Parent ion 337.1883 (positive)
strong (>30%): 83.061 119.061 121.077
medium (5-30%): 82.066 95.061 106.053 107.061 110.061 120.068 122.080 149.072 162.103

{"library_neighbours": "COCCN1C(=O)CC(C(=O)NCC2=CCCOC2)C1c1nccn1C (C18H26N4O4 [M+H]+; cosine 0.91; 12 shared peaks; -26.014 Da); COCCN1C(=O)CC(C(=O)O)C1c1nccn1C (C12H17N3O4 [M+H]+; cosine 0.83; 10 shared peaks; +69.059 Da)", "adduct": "[M+H]+", "candidate_formulas": "C9H21F5N8 (+0.3 ppm), C16H24N4O4 (+3.8 ppm), C13H25F5N2O2 (-7.7 ppm), C13H26ClFN6O (-9.0 ppm); 29 CHNOPSFCl formulas within 10 ppm", "formula": "C16H24N4O4", "rdbe": "7", "smiles": "c1cn(C)c(C2C(C(=O)NC3(CO)CC3)CC(=O)N2CCOC)n1", "instrument": "Bruker timsTOF Pro 2", "collision_energy": "60 eV", "ccs": "179.9"}
